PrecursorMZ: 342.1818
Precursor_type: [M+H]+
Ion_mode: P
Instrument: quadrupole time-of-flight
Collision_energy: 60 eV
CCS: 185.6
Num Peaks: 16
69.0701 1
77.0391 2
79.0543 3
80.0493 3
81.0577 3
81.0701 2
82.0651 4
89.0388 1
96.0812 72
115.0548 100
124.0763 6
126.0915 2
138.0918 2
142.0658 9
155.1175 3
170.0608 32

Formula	C19H23N3O3
Smiles	CNC(=O)CC1(O)CCCN(C(=O)c2ccc(-c3ccccc3)[nH]2)C1
